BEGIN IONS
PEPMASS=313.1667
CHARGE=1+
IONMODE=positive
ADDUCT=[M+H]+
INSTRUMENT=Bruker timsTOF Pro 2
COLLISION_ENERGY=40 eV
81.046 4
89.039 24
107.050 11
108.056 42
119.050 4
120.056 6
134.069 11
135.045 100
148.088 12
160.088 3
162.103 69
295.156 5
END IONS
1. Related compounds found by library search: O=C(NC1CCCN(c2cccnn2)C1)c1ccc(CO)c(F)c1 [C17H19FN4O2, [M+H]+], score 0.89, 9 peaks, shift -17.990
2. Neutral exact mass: 312.1586
3. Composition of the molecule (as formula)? C17H20N4O2
4. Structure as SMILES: O=C(NCC1CCCN1c1cccnn1)c1cccc(CO)c1
